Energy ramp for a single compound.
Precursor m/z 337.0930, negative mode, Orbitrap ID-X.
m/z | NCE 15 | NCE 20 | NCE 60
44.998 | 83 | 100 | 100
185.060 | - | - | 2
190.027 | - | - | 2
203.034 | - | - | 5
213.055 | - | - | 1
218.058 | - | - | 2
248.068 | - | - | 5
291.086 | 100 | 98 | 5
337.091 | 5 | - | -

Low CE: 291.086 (C15H15O6-) most intense. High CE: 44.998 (CHO2-) most intense.
- What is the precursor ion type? [M+HCOO]-
- Annotate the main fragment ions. 291.086 C15H15O6-; 44.998 CHO2-
- Which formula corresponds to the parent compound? C15H16O6
- Class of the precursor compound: Organoheterocyclic compounds > Benzopyrans > 2-benzopyrans
- Canonical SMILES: COc1cc(O)c2c(c1)C1=CC(O)C(O)CC1(C)OC2=O
- Identify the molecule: Altenuene
- Which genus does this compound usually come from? Alternaria
